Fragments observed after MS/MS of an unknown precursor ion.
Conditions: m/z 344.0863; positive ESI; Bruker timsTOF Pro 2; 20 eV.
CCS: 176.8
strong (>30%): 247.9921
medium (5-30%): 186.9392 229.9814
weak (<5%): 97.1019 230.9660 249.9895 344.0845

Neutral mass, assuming [M+H]+: 344.0863 - 1.0073 = 343.0790 Da.
Elemental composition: C15H22BrNO3, +2.1 ppm, RDBE 5.
Diagnostic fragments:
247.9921 C8H11BrNO3+, loss of C7H12
229.9814 C8H9BrNO2+, loss of C7H14O
186.9392 C6H4BrO2+, loss of C9H19NO
Which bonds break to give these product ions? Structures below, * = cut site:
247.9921 *OCCNC(=O)c1oc(Br)cc1C
229.9814 *CCNC(=O)c1oc(Br)cc1C
186.9392 *C(=O)c1oc(Br)cc1C
Structure: Cc1cc(Br)oc1C(=O)NCCOC1CCCCCC1 (C15H22BrNO3).
